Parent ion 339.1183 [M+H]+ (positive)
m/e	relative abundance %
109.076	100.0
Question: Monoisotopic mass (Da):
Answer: 338.1103
Question: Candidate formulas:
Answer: C14H13F3N6O (+2.2 ppm), C15H24ClFO3S (-2.5 ppm), C15H22Cl2F2N2 (-5.3 ppm), C13H17F3N2O5 (+6.1 ppm), C16H22ClF3S (+8.1 ppm); 81 CHNOPSFCl formulas within 10 ppm
Question: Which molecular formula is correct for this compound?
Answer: C14H13F3N6O
Question: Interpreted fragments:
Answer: 109.076 C6H9N2+
Question: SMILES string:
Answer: CC(NC(=O)c1cc2nccc(C(F)(F)F)n2n1)c1ccn(C)n1
Question: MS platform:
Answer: Bruker timsTOF Pro 2
Question: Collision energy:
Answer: 20 eV
Question: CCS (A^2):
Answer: 173.9
